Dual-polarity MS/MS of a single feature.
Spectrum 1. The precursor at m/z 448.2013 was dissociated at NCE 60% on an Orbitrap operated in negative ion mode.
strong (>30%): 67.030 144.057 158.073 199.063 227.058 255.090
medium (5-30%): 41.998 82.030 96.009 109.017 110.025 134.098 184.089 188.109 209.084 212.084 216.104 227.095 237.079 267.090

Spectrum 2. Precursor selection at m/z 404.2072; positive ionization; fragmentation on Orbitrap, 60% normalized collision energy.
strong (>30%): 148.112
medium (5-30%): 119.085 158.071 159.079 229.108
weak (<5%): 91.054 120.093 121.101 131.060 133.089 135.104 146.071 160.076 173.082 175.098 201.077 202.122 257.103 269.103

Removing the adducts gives 403.2031 from 448.2013 as [M+HCOO]-, 403.1999 from 404.2072 as [M+H]+.
Neutral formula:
C23H25N5O2
Assign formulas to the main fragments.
from the [M+H]+ precursor, 229.108 C12H13N4O+; 159.079 C9H9N3+; 158.071 C9H8N3+; 148.112 C10H14N+; 119.085 C9H11+
Deduced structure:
Cc1cc(C)c(N2CC(C(=O)NCc3ccnc(-n4ccnc4)c3)CC2=O)c(C)c1
